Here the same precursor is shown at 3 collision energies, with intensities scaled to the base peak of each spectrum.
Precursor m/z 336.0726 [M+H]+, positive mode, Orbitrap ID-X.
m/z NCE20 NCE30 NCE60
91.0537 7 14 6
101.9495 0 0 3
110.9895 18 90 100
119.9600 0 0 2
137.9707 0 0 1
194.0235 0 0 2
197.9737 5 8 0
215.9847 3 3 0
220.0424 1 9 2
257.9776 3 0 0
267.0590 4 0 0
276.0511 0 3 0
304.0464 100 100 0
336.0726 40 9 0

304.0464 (C15H14NO2S2+) is most intense at low collision energy but is overtaken by 110.9895 (C5H3OS+) at high collision energy.
Question: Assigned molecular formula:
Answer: C16H17NO3S2
Question: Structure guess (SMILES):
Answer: COC(=O)c1c(NC(=O)c2cccs2)sc2c1CCC(C)C2
